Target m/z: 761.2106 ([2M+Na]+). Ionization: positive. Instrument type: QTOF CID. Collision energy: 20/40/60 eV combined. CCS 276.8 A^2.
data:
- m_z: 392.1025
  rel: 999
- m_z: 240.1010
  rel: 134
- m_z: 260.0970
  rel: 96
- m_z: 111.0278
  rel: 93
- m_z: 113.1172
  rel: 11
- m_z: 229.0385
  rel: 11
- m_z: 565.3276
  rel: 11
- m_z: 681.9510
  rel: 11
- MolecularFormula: C17H18F3N3OS
- What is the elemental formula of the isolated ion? C34H36F6N6NaO2S2+
- Can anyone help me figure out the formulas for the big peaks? 260.0970 C12H13F2N3Na+
- Identify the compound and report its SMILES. CC(c1ccsc1)N1CCN(C(=O)c2ccncc2C(F)(F)F)CC1
